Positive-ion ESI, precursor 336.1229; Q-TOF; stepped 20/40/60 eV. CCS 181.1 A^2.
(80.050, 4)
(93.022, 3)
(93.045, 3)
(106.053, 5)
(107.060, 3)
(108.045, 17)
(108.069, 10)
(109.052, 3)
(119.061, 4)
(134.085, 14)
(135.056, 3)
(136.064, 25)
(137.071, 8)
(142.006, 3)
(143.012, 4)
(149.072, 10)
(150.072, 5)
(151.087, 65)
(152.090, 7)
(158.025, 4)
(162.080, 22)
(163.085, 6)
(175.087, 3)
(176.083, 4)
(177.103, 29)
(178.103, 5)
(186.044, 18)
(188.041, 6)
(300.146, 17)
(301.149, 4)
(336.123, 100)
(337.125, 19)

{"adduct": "[M+H]+", "neutral_mass": "335.1149", "formula": "C15H18ClN5O2", "precursor_ion": "C15H19ClN5O2+", "fragments": "300.146 C15H18N5O2+; 186.044 C7H9ClN3O+; 177.103 C10H13N2O+; 151.087 C8H11N2O+; 108.045 C6H6NO+", "rdbe": "9", "smiles": "COc1ccc(N2CCN(c3cnn(C)c(=O)c3Cl)CC2)nc1", "name": "4-chloro-5-[4-(5-methoxypyridin-2-yl)piperazin-1-yl]-2-methyl-2,3-dihydropyridazin-3-one"}
